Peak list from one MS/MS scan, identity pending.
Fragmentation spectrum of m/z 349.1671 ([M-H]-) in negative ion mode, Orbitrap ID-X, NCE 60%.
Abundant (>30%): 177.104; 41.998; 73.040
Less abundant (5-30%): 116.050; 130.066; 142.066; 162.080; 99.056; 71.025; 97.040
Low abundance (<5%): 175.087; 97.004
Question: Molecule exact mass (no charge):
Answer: 350.1743
Question: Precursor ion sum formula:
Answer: C20H21N4O2-
Question: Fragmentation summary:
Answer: 177.104 C10H13N2O-; 142.066 C10H8N-; 130.066 C9H8N-; 116.050 C8H6N-; 99.056 C4H7N2O-; 73.040 C2H5N2O-; 71.025 C2H3N2O-; 41.998 CNO-
Question: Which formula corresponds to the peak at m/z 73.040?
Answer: C2H5N2O-
Question: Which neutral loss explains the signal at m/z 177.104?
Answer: C10H8N2O
Question: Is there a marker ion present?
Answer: 41.998 = cyanate
Question: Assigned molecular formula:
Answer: C20H22N4O2
Question: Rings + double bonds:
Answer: 12
Question: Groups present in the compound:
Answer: amide, urea, benzene ring, indole
Question: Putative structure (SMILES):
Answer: CC(NC(=O)C(Cc1c[nH]c2ccccc12)NC(N)=O)c1ccccc1
